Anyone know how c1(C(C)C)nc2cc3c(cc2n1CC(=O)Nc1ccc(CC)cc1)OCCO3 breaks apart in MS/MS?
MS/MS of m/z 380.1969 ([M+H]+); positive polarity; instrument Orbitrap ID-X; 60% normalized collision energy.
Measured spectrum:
106.065: 14 <C7H8N+> | 134.060: 12 <C8H8NO+> | 134.096: 15 <C9H12N+> | 175.087: 10 <C10H11N2O+> | 177.066: 23 <C9H9N2O2+> | 189.066: 39 <C10H9N2O2+> | 191.081: 7 <C10H11N2O2+> | 203.082: 31 <C11H11N2O2+> | 204.090: 11 <C11H12N2O2+> | 217.061: 6 <C11H9N2O3+> | 217.097: 33 <C12H13N2O2+> | 218.105: 32 <C12H14N2O2+> | 219.113: 100 <C12H15N2O2+> | 231.113: 17 <C13H15N2O2+> | 245.093: 5 | 259.108: 10 <C14H15N2O3+> | 338.151: 9 <C19H20N3O3+> | 380.197: 25 <C22H26N3O3+>
